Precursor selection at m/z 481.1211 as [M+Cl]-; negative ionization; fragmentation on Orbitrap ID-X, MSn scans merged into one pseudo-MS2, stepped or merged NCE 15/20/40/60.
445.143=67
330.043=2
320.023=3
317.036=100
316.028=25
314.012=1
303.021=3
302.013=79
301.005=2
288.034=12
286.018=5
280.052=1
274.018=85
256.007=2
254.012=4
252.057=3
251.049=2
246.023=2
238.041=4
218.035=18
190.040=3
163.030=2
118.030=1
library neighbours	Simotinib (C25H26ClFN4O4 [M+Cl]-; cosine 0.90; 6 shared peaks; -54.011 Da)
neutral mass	446.1521
formula	C22H24ClFN4O3
smiles	COc1cc2ncnc(Nc3ccc(F)c(Cl)c3)c2cc1OCCCN1CCOCC1
name	Gefitinib
